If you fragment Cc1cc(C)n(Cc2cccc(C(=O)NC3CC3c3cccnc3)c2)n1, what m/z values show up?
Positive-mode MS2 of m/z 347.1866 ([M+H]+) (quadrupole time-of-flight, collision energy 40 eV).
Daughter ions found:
251.118;0.36 = C16H15N2O+
213.103;1.00 = C13H13N2O+
208.077;0.25 = C14H10NO+
185.108;0.61 = C12H13N2+
180.080;0.12
170.085;0.09 = C11H10N2+
119.050;0.41 = C8H7O+
118.065;0.12 = C8H8N+
118.041;0.19
109.076;0.10 = C6H9N2+
92.050;0.13 = C6H6N+
91.055;0.25 = C7H7+
